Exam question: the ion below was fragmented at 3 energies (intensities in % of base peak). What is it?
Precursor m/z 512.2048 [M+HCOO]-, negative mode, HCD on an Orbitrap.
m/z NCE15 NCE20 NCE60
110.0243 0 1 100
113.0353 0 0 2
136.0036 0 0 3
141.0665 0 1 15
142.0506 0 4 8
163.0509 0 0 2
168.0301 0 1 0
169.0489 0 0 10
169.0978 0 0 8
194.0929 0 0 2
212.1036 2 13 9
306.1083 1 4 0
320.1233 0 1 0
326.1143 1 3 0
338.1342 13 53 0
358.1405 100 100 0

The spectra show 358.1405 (C18H20N3O5-) as the strongest signal at low energy, with 110.0243 (C5H4NO2-) taking its place at high energy.
Product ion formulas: 358.1405 C18H20N3O5-, 338.1342 C15H20N3O6-, 212.1036 C9H14N3O3-, 141.0665 C6H9N2O2-, 110.0243 C5H4NO2-
Which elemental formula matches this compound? C22H30FN3O7
SMILES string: O=C(CF)C(CC(=O)OC)NC(=O)C(C)NC(=O)C(NC(=O)OCc1ccccc1)C(C)C
